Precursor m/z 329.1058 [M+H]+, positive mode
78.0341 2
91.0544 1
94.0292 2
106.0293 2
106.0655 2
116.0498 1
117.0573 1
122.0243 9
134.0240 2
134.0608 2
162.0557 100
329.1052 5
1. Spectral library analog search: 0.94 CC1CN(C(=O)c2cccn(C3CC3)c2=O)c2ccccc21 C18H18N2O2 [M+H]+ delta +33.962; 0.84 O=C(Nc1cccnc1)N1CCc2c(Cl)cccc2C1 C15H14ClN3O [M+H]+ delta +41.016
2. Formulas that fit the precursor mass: C18H17ClN2O2 (+2.0 ppm), C13H23ClFO4P (-6.5 ppm), C19H20OS2 (+9.0 ppm); 69 CHNOPSFCl formulas within 10 ppm
3. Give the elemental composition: C18H17ClN2O2
4. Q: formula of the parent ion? C18H18ClN2O2+
5. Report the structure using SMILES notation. CC1Cc2cc(Cl)ccc2N1C(=O)c1cccn(C2CC2)c1=O
6. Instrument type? Bruker timsTOF Pro 2
7. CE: stepped 20/40/60 eV
8. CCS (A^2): 176.7
